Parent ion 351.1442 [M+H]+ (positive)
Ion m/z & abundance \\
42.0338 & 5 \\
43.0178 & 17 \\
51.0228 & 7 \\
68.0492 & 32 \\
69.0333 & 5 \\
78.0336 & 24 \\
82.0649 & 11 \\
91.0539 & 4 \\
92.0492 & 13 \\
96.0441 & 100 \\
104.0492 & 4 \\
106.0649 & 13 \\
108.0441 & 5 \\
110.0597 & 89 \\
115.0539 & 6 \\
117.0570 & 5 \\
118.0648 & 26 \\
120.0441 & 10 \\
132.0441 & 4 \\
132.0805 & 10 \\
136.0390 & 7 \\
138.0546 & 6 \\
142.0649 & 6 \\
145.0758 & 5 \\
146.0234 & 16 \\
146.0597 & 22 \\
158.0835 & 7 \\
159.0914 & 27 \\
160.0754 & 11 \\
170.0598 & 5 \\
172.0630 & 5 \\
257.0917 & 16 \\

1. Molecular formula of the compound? C19H18N4O3
2. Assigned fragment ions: 257.0917 C14H13N2O3+; 146.0597 C9H8NO+; 118.0648 C8H8N+; 110.0597 C6H8NO+; 96.0441 C5H6NO+; 78.0336 C5H4N+; 68.0492 C4H6N+; 43.0178 C2H3O+
3. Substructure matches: amide, benzene ring, pyridine
4. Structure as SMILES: Cc1noc(C)c1CC(=O)Nc1cccc(C(=O)Nc2ccccn2)c1
5. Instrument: Orbitrap ID-X
6. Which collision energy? NCE 60%
